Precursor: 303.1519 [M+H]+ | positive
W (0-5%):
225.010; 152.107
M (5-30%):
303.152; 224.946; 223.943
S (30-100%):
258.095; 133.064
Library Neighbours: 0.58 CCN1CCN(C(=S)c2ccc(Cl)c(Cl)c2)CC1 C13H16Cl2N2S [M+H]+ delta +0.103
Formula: C17H22N2OS
Fragments: 258.095 C15H16NOS+
Groups: amide, thioether, benzene ring, indole
Smiles: Cn1cc(SCC(=O)NC2CCCCC2)c2ccccc21
Instrument: Orbitrap ID-X
Collision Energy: NCE 15%
